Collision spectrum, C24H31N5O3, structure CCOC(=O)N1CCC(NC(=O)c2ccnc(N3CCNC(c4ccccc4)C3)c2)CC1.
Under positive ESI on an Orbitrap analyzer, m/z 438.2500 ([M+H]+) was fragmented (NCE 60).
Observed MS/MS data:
**Dominant (>30%)** 164.082 247.155
**Intermediate (5-30%)** 84.081 121.076 147.055 319.176 349.202
**Minor (<5%)** 82.065 105.070 119.060 129.070 146.096 149.071 166.097 195.091 266.129 291.145 366.229
